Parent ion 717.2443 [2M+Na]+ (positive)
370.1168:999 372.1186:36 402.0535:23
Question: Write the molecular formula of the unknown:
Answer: C20H17N3O3
Question: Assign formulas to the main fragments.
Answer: 370.1168 C20H17N3NaO3+
Question: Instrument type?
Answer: Bruker timsTOF Pro 2
Question: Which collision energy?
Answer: 40 eV
Question: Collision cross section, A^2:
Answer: 261.2
